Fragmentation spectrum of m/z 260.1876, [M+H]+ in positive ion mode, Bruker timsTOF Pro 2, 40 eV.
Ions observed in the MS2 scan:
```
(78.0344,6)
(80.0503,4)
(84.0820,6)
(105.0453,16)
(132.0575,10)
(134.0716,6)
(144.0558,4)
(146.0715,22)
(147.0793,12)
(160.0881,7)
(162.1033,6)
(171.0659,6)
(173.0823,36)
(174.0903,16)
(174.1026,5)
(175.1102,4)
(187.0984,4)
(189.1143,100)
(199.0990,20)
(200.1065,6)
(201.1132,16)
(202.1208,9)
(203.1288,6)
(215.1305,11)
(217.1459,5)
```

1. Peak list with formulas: 189.1143 C10H13N4+, 173.0823 C9H9N4+, 146.0715 C8H8N3+
2. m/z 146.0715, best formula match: C8H8N3+
3. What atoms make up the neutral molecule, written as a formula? C14H21N5
4. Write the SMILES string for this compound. CCc1nnc(N2CC(N(C)C)C2)c(C#N)c1CC
